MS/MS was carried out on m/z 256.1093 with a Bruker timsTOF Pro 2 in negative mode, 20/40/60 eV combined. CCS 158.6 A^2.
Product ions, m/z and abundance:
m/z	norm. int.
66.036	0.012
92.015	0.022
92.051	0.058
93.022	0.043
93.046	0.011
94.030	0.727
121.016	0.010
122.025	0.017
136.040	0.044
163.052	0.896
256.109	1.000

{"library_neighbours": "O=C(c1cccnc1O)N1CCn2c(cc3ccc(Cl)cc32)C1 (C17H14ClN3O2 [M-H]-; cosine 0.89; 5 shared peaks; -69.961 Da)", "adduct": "[M-H]-", "neutral_mass": "257.1164", "candidate_formulas": "C6H17ClFN7O (-0.5 ppm), C14H15N3O2 (+0.6 ppm), C7H15N9S (-2.1 ppm), C7H20FN5S2 (+8.4 ppm); 17 CHNOPSFCl formulas within 10 ppm", "formula": "C14H15N3O2", "precursor_ion": "C14H14N3O2-", "smiles": "CC1c2cccn2CCN1C(=O)c1cccnc1O"}
